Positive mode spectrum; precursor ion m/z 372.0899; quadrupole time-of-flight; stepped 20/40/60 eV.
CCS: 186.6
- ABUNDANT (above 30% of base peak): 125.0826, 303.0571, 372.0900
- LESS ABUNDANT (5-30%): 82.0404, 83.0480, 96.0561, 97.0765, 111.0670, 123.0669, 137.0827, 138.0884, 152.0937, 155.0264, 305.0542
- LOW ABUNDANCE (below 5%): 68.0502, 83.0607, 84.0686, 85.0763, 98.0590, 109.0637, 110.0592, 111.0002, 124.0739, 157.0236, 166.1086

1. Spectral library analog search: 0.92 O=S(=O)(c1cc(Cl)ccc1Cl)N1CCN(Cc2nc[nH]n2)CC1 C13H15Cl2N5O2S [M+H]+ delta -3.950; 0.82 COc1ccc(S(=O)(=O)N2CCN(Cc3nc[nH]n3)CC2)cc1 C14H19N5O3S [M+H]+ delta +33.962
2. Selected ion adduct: [M+H]+
3. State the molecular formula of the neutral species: C14H18ClN5O3S
4. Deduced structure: COc1ccc(Cl)cc1S(=O)(=O)N1CCN(Cc2nc[nH]n2)CC1
